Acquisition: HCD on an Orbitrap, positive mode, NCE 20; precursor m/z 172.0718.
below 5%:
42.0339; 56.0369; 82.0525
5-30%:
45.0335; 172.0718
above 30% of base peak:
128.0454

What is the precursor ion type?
[M+H]+
Determine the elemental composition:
C6H9N3O3
Major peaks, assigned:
128.0454 C4H6N3O2+; 82.0525 C4H6N2+; 45.0335 C2H5O+
What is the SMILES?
Cc1ncc([N+](=O)[O-])n1CCO
Compound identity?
metronidazole
